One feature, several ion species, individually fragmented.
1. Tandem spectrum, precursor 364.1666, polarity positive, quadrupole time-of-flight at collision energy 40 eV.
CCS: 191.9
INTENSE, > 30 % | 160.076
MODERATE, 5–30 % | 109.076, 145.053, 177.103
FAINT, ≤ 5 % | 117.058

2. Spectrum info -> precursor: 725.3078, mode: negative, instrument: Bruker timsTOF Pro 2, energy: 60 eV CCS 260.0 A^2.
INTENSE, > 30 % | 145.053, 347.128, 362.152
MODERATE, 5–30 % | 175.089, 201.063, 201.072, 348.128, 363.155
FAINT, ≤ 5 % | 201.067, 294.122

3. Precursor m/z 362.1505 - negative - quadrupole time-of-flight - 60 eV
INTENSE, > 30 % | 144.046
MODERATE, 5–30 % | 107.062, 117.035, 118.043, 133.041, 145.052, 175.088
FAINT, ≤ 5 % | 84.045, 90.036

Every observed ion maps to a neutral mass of 363.1593 from 364.1666 as [M+H]+, 363.1575 from 725.3078 as [2M-H]-, 363.1578 from 362.1505 as [M-H]-.
{"formula": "C21H21N3O3", "fragments": "from the [M+H]+ precursor, 177.103 C10H13N2O+; 160.076 C10H10NO+; 145.053 C9H7NO+; 109.076 C6H9N2+", "name": "N-{3-[2-(5-methoxy-1H-indol-3-yl)acetamido]phenyl}cyclopropanecarboxamide", "smiles": "COc1ccc2[nH]cc(CC(=O)Nc3cccc(NC(=O)C4CC4)c3)c2c1"}
